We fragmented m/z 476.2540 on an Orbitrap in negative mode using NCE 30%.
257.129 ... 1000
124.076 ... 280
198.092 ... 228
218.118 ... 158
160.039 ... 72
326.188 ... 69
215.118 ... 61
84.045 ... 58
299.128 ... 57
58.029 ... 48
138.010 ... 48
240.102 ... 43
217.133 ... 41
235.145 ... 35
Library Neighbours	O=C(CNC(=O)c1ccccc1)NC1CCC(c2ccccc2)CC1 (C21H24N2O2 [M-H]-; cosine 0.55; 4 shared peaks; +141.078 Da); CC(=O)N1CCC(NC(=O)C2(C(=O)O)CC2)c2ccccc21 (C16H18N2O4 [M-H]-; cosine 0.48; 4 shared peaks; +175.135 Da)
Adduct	[M-H]-
Candidate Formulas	C18H33F2N9O4 (-2.3 ppm), C24H31N9O2 (+2.5 ppm), C28H35N3O4 (-3.1 ppm), C18H39ClF3N7S (-3.3 ppm), C29H33F2N3O (+4.4 ppm); 61 CHNOPSFCl formulas within 5 ppm
Formula	C28H35N3O4
Name	1-ACETYL-N-BENZYL-4-(N-CYCLOPENTYL4-METHOXYBENZAMIDO)PIPERIDINE-4-CARBOXAMIDE
Smiles	N(Cc1ccccc1)C(=O)C1(N(C(=O)c2ccc(OC)cc2)C2CCCC2)CCN(C(C)=O)CC1
